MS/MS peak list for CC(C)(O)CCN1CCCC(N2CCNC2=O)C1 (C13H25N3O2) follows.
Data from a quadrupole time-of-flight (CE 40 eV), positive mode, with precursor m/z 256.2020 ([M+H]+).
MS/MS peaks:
(84.0813 28) / (87.0556 3) / (96.0816 100) / (98.0972 13) / (99.0561 6) / (114.0922 11) / (139.0873 7) / (152.1440 5) / (153.1023 3) / (167.1061 2) / (170.1548 18) / (182.1298 51)
CCS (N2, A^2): 157.2
